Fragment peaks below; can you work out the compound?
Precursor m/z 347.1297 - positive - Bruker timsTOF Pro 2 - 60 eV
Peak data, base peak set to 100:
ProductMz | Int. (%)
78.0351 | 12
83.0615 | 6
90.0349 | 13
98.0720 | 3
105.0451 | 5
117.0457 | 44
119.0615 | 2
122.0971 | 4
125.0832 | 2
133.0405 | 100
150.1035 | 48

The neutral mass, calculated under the [M+H]+ assumption, is 347.1297 - 1.0073 = 346.1224 Da.
My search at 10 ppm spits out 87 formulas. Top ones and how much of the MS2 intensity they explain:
C10H13F3N10O -0.5 ppm, 100%
C20H15FN4O -1.6 ppm, 100%
C15H18N6O2S +3.5 ppm, 100%
C11H18N6O7 -3.7 ppm, 100%
Fragment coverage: C15H18N6O2S equals C11H18N6O7. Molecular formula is C15H18N6O2S (+3.5 ppm, RDBE 10).
Key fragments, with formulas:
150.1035 C8H12N3+, loss of C7H7N3O2S
117.0457 C7H5N2+, loss of C8H14N4O2S
105.0451 C6H5N2+, loss of C9H14N4O2S
Cleavage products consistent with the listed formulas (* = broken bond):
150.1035 *C1CCCn2nc(CC)nc21
117.0457 *c1c[nH]c2ncccc12
Everything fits CCc1nc2n(n1)CCCC2NS(=O)(=O)c1c[nH]c2ncccc12, a C15H18N6O2S molecule.
